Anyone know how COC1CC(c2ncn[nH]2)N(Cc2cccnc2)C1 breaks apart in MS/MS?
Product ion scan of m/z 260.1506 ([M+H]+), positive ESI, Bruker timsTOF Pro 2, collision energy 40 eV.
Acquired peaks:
92.0503(100%) <C6H6N+>, 94.0658(13%) <C6H8N+>, 98.0608(3%) <C5H8NO+>, 108.0560(5%) <C5H6N3+>, 135.0671(32%) <C6H7N4+>, 159.0922(31%) <C10H11N2+>, 167.0935(6%) <C7H11N4O+>, 191.1188(15%) <C11H15N2O+>
